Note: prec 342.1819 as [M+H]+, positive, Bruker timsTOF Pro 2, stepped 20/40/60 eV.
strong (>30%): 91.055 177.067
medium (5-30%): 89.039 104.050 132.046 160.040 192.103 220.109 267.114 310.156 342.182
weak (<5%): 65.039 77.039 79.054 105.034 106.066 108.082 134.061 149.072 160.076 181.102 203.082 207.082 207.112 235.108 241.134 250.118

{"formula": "C19H23N3O3", "smiles": "C(NC(N)=O)c1ccc(C(=O)N(CCOC)Cc2ccccc2)cc1"}
